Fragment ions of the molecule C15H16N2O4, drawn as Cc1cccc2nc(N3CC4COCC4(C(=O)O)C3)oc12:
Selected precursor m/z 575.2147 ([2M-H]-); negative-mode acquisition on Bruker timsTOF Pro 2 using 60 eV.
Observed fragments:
large (above 30% of base peak): 146.0477 147.0559 213.1026 243.1144
medium (5-30%): 173.0721 287.1034
